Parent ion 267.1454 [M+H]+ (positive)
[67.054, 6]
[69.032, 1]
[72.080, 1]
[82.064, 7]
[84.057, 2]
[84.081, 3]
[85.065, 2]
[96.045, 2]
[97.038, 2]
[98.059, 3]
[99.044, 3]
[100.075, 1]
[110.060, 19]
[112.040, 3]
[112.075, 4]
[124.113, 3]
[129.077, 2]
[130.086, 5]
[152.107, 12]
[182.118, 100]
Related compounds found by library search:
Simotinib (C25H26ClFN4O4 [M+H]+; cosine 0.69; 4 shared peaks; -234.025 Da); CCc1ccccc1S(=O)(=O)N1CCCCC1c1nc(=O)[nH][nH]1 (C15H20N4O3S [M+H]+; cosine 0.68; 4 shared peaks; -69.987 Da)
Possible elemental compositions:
C12H18N4O3 (+0.9 ppm), C9H19FN4O4 (-3.4 ppm), C10H23N2O4P (-5.3 ppm), C11H22O7 (+5.9 ppm), C12H21ClF2N2 (+7.5 ppm); 11 CHNOPSFCl formulas within 10 ppm
What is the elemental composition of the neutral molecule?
C12H18N4O3
Inferred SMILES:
C1N(C(=O)C2(C)COC2)CCC1(O)Cn1ccnn1
Identify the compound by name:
1-(3-methyloxetane-3-carbonyl)-3-[(1H-1,2,3-triazol-1-yl)methyl]pyrrolidin-3-ol
Instrument:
Bruker timsTOF Pro 2
Energy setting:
40 eV
CCS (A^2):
155.1
